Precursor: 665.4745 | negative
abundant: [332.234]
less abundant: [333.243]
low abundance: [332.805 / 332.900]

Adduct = [2M-H]-
Neutral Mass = 333.2416
Formula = C19H31N3O2
Rdbe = 6
Instrument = Bruker timsTOF Pro 2
Collision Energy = 40 eV
Ccs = 274.4
